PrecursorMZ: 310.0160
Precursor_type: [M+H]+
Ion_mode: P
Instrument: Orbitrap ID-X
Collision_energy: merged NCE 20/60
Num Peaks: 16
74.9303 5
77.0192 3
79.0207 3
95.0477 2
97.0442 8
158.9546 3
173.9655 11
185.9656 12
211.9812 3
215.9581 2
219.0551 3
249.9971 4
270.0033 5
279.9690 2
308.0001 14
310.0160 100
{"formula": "C10H11BrF3N3", "smiles": "FC(F)(F)C1CCN(c2ncc(Br)cn2)CC1"}
